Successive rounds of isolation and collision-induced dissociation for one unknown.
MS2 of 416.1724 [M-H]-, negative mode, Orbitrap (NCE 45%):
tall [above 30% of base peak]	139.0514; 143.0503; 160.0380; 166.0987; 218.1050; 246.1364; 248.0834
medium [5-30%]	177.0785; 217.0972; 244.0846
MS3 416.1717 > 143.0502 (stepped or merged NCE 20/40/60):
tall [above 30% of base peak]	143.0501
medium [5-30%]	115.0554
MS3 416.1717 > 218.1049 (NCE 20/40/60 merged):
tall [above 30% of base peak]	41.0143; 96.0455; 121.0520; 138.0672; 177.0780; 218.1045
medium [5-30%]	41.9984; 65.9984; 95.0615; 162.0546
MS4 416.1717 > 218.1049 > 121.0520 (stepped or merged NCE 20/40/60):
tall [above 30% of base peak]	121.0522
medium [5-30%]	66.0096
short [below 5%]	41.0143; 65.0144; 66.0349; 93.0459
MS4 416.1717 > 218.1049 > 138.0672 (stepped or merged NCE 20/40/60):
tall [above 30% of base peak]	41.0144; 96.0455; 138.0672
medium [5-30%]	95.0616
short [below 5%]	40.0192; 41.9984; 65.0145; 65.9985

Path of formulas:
C23H22N5O3- -(C13H15N5O2)-> C10H7O-
C23H22N5O3- -(C13H10O2)-> C10H12N5O-
formula	C23H23N5O3
smiles	CCOc1ccc2ccccc2c1C(=O)Nc1cc(C)nn1-c1nc(=O)cc(CC)[nH]1
